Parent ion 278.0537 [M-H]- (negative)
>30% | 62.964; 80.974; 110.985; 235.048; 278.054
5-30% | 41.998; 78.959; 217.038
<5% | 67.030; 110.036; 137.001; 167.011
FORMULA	C8H14N3O6P
FRAGMENTS	235.048 C7H12N2O5P-, 217.038 C7H10N2O4P-, 110.985 CH4O4P-, 80.974 H2O3P-, 62.964 O2P-
GROUPS	alcohol; pyrimidine
SMILES	Nc1ccn(CC(CO)OCP(=O)(O)O)c(=O)n1
NAME	Cidofovir
INSTRUMENT	Orbitrap ID-X, MSn scans merged into one pseudo-MS2
COLLISION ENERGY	NCE 20/30/40/60 merged
